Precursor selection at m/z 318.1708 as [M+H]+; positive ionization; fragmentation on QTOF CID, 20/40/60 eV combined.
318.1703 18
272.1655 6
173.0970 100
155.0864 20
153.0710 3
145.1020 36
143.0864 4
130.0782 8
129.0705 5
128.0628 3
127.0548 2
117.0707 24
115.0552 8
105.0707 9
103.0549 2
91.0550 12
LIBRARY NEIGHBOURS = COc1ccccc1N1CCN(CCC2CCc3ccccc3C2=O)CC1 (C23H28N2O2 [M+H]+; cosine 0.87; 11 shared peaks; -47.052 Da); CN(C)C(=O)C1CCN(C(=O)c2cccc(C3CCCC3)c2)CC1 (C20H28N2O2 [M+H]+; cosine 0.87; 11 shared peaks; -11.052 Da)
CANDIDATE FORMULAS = C10H25ClFN5O3 (+1.7 ppm), C18H23NO4 (+2.6 ppm), C8H21F2N7O4 (+3.8 ppm), C12H24N5O3P (+5.8 ppm); 25 CHNOPSFCl formulas within 10 ppm
FORMULA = C18H23NO4
SMILES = CC1(C(=O)O)CN(C(=O)c2cccc3c2CCCCC3)CCO1
NAME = 2-methyl-4-{6,7,8,9-tetrahydro-5H-benzo[7]annulene-1-carbonyl}morpholine-2-carboxylic acid
